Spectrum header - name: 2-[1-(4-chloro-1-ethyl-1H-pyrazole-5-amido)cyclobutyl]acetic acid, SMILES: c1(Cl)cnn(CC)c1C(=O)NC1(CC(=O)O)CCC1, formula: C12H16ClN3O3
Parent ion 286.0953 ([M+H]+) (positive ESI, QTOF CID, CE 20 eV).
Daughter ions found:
Peak m/z: 286.0958 240.0539 226.0745 198.0438 174.0433 146.0121 128.9856
Int.: 100 12 31 12 14 27 8
annotation: [C12H17ClN3O3+] [C10H11ClN3O2+] [C10H13ClN3O+] [C8H9ClN3O+] [C6H9ClN3O+] [C4H5ClN3O+] [C4H2ClN2O+]
